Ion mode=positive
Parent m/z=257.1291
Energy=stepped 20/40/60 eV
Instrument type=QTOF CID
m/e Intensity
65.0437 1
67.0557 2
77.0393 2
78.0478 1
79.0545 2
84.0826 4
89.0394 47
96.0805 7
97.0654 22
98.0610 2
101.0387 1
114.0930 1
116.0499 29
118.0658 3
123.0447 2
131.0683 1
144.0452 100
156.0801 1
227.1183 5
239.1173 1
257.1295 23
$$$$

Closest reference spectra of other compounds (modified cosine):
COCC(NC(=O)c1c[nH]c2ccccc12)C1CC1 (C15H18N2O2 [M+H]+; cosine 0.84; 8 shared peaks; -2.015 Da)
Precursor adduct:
[M+H-H2O]+
Best-fit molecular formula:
C15H18N2O3
Major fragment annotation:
227.1183 C14H15N2O+, 144.0452 C9H6NO+, 116.0499 C8H6N+, 97.0654 C6H9O+, 96.0805 C6H10N+, 84.0826 C5H10N+
Which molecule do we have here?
N-[(4-hydroxyoxan-4-yl)methyl]-1H-indole-2-carboxamide
Molecular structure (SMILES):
O=C(NCC1(O)CCOCC1)c1cc2ccccc2[nH]1
